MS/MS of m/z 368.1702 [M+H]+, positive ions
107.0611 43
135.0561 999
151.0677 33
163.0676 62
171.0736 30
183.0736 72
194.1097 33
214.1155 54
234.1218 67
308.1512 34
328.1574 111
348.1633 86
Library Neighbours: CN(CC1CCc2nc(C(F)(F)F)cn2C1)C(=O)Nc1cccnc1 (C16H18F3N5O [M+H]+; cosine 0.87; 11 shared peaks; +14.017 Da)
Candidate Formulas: C17H20F3N5O (+2.5 ppm), C15H25N7S2 (+4.5 ppm), C10H25F3N5O4P (+9.0 ppm); 57 CHNOPSFCl formulas within 10 ppm
Formula: C17H20F3N5O
Precursor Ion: C17H21F3N5O+
Fragments: 348.1633 C17H20F2N5O+; 328.1574 C17H19FN5O+; 308.1512 C17H18N5O+; 234.1218 C10H15F3N3+; 214.1155 C10H14F2N3+; 135.0561 C7H7N2O+
Neutral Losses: FH (hydrogen fluoride) to 348.1633
Rdbe: 9
Smiles: Cc1ccncc1NC(=O)N(C)CC1CCc2nc(C(F)(F)F)cn2C1
Instrument: Bruker timsTOF Pro 2
Collision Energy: 40 eV
Ccs: 174.8
